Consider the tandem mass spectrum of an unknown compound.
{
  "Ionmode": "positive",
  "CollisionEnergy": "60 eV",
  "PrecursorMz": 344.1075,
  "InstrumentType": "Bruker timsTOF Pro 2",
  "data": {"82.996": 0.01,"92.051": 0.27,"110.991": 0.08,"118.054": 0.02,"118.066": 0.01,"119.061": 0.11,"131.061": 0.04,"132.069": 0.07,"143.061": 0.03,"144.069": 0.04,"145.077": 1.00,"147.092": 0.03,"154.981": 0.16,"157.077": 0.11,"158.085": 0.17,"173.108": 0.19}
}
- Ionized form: [M+H]+
- Neutral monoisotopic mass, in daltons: 343.0991
- State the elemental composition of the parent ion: C17H18N3O3S+
- Which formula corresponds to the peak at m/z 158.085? C10H10N2+
- Give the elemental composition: C17H17N3O3S
- SMILES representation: CCn1c(C(C)NC(=O)c2ccc(C(=O)O)s2)nc2ccccc21
